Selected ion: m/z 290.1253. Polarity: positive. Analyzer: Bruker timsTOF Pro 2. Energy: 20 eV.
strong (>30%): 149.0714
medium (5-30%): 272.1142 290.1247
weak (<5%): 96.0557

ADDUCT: [M+H]+
NEUTRAL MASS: 289.1175
FORMULA: C13H15N5O3
SMILES: Cn1nc(C(=O)Nc2ccn(CC(=O)O)n2)cc1C1CC1
NAME: 2-[3-(5-cyclopropyl-1-methyl-1H-pyrazole-3-amido)-1H-pyrazol-1-yl]acetic acid
